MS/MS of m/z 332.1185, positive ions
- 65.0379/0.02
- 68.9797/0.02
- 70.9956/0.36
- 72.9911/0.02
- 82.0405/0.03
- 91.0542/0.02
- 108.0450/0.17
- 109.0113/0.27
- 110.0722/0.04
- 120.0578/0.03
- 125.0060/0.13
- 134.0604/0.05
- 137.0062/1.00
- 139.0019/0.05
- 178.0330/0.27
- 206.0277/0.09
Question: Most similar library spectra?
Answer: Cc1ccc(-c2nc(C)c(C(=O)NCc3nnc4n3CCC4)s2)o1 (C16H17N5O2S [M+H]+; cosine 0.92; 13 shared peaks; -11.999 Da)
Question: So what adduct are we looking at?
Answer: [M+H]+
Question: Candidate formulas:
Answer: C15H17N5O2S (+2.8 ppm), C12H21ClF3N3S (+4.7 ppm), C10H18ClN9S (+5.4 ppm), C13H27Cl2NO2S (-8.3 ppm); 59 CHNOPSFCl formulas within 10 ppm
Question: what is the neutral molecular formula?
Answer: C15H17N5O2S
Question: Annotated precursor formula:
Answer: C15H18N5O2S+
Question: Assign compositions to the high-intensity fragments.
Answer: 206.0277 C10H8NO2S+, 178.0330 C9H8NOS+, 110.0722 C5H8N3+
Question: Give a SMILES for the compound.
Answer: CCn1cnnc1CNC(=O)c1sc(-c2ccc(C)o2)nc1C
Question: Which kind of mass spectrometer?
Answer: Bruker timsTOF Pro 2
Question: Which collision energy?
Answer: 60 eV
Question: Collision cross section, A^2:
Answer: 185.0
